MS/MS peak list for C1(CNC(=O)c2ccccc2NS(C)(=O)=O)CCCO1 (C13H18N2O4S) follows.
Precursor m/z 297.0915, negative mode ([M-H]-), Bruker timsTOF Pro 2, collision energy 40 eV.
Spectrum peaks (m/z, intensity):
76.9702, 4%; 91.0432, 7%; 92.0513, 62%; 117.0468, 100%; 135.0568, 57%; 145.0412, 30%; 171.0922, 11%; 183.0926, 11%; 201.1036, 44%; 217.0963, 4%; 219.1143, 96%; 297.0910, 5%
